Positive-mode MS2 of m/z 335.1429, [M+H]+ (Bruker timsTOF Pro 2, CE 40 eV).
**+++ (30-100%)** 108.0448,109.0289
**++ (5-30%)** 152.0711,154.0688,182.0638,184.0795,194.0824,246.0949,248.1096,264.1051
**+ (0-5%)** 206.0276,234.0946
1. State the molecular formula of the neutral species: C17H22N2O3S
2. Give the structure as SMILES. Cc1ccc(C(=O)N2CCOC(c3nc(C(C)(C)C)cs3)C2)o1
